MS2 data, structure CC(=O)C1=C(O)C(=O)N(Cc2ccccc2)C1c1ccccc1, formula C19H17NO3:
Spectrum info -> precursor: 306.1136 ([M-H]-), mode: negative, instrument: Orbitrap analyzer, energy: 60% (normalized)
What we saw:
41.0027,9  41.9980,28  103.0548,3  117.0704,76  127.0548,3  130.0418,73  131.0497,52  143.0497,7  145.0653,100  147.0445,4  148.0763,6  158.0367,4  173.0603,6  193.1018,3  199.0397,3  200.0348,31
